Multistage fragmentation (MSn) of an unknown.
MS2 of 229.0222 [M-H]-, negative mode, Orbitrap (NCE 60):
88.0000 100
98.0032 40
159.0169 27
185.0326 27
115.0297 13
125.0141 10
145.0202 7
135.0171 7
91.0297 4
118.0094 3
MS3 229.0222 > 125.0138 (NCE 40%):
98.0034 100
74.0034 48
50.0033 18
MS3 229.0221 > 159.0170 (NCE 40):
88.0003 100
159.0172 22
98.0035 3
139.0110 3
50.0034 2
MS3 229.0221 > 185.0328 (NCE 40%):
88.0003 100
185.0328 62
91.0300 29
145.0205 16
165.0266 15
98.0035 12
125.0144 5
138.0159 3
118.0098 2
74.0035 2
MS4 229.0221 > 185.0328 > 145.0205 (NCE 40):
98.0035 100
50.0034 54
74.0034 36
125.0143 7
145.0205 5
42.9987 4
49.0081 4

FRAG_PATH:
C9H4F3N2O2- -(CH3F3O2)-> C8HN2-
C9H4F3N2O2- -(CO2)-> C8H4F3N2- -(F2H2)-> C8H2FN2-
- Empirical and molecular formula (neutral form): C9H5F3N2O2
- Please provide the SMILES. O=C(O)c1ccn2cc(C(F)(F)F)nc2c1
